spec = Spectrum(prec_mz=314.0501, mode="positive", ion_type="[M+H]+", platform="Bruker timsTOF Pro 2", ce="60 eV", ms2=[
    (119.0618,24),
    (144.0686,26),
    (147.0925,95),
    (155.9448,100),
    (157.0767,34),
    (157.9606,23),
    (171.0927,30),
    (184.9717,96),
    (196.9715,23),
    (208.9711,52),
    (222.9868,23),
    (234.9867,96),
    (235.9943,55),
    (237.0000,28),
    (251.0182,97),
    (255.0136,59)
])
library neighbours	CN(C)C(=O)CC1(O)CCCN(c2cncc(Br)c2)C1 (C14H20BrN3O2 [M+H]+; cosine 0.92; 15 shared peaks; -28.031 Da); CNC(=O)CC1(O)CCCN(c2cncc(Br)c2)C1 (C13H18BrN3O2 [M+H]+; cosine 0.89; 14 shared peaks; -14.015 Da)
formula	C12H16BrN3O2
fragments	251.0182 C11H12BrN2+, 234.9867 C10H8BrN2+, 155.9448 C5H3BrN+
smiles	NC(=O)CC1(O)CCCN(c2cncc(Br)c2)C1
